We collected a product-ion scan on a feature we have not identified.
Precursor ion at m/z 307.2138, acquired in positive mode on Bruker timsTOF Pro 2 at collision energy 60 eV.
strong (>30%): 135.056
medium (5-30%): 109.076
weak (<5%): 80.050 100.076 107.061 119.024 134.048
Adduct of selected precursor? [M+H]+. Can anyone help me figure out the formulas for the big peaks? 135.056 C7H7N2O+, 134.048 C7H6N2O+, 119.024 C6H3N2O+, 109.076 C6H9N2+, 100.076 C5H10NO+. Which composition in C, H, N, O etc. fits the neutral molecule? C16H26N4O2. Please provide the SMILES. Cc1cc(NC(=O)NCC(C(C)C)N2CCOCC2)ccn1.
